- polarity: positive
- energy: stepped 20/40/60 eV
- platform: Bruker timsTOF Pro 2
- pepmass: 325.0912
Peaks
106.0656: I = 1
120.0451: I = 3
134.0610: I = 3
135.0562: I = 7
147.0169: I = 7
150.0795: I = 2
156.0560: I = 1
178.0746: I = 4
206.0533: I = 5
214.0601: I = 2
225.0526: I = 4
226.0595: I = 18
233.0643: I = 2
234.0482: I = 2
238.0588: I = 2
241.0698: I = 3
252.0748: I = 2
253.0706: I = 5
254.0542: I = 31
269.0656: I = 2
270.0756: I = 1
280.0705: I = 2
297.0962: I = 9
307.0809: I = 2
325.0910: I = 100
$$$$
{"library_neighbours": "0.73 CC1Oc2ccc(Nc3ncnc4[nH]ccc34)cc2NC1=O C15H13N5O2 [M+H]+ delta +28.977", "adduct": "[M+H]+", "candidate_formulas": "C14H11F3N4O2 (+1.6 ppm), C11H15ClF6N2 (+3.5 ppm), C17H18F2S2 (+6.6 ppm); 79 CHNOPSFCl formulas within 10 ppm", "formula": "C14H11F3N4O2", "fragments": "297.0962 C13H12F3N4O+; 254.0542 C11H7F3N3O+; 253.0706 C11H8F3N4+; 226.0595 C10H7F3N3+; 147.0169 C5H2F3N2+", "groups": "lactam; aniline nitrogen; benzene ring; pyrimidine; trifluoromethyl", "smiles": "CC1Oc2ccc(Nc3nccc(C(F)(F)F)n3)cc2NC1=O"}
